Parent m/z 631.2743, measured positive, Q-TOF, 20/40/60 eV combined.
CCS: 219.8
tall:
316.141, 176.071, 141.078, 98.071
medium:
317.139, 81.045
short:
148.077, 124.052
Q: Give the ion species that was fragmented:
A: [2M+H]+
Q: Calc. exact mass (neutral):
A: 315.1331
Q: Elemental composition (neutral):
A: C15H17N5O3
Q: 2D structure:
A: CC(NC(=O)NCc1cc[nH]n1)c1ccc2c(c1)NC(=O)CO2
Q: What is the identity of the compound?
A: 1-[1-(3-oxo-3,4-dihydro-2H-1,4-benzoxazin-6-yl)ethyl]-3-[(1H-pyrazol-3-yl)methyl]urea
